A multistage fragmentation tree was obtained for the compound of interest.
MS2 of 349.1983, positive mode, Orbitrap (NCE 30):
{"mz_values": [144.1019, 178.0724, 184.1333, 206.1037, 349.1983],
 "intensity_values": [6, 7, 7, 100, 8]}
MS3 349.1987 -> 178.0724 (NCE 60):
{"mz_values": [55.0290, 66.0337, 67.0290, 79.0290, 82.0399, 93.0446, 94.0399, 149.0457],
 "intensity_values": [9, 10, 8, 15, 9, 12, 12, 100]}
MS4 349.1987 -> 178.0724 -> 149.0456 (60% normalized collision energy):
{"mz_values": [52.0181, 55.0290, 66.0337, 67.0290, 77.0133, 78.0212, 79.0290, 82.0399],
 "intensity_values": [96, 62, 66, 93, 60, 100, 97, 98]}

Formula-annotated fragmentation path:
C16H25N6O3+ -(C9H17NO2)-> C7H8N5O+ -(CH3N)-> C6H5N4O+
- Precursor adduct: [M+H]+
- Top-ranked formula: C16H24N6O3
- Assigned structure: COC(=O)C1CCN(CCCNc2nc3c(cnn3C)c(=O)[nH]2)CC1
